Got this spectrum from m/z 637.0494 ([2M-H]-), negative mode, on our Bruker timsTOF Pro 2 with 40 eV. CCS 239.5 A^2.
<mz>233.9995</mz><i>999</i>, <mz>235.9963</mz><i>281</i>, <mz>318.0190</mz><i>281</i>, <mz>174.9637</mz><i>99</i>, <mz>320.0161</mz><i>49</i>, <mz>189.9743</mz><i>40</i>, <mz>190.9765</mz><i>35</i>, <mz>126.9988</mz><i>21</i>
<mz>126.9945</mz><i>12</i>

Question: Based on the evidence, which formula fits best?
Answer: C12H14ClNO5S
Question: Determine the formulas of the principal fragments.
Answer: 233.9995 C8H9ClNO3S-; 189.9743 C6H5ClNO2S-
Question: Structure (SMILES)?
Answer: O=C(O)CC1CN(S(=O)(=O)c2ccc(Cl)cc2)CCO1
Question: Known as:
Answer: 2-[4-(4-chlorobenzenesulfonyl)morpholin-2-yl]acetic acid
